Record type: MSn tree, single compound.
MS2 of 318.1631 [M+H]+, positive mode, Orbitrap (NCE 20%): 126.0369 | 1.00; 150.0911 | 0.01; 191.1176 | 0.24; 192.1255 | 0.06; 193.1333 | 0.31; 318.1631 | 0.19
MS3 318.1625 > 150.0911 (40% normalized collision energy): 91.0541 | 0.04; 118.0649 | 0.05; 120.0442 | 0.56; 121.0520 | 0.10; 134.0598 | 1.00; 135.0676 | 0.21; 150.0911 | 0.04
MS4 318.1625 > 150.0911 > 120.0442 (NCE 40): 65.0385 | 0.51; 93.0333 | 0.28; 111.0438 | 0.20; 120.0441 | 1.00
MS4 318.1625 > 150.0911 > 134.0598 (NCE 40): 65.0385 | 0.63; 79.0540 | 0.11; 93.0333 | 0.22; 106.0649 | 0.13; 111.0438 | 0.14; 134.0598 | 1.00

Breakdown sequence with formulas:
C17H24N3OS+ -(C8H12N2S)-> C9H12NO+ -(C2H6)-> C7H6NO+
C17H24N3OS+ -(C8H12N2S)-> C9H12NO+ -(CH4)-> C8H8NO+
Formula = C17H23N3OS
Smiles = COc1ccccc1N1CCN(Cc2sc(C)nc2C)CC1
